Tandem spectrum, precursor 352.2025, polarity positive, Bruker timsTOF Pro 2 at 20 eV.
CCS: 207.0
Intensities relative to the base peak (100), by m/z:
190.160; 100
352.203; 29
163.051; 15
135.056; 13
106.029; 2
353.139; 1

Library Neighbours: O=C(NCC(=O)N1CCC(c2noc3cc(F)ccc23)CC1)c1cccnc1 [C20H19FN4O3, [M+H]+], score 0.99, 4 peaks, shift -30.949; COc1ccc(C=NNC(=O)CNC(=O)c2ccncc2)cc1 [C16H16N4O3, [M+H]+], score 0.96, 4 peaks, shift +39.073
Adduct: [M+H]+
Candidate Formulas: C21H25N3O2 (+1.6 ppm), C13H26FN5O5 (+9.8 ppm), C11H29N9S2 (-10.0 ppm); 34 CHNOPSFCl formulas within 10 ppm
Formula: C21H25N3O2
Rdbe: 11
Smiles: CC(C)(C)c1ccc2c(c1)CCCN2C(=O)CNC(=O)c1cccnc1
Name: N-[2-(6-tert-butyl-1,2,3,4-tetrahydroquinolin-1-yl)-2-oxoethyl]pyridine-3-carboxamide
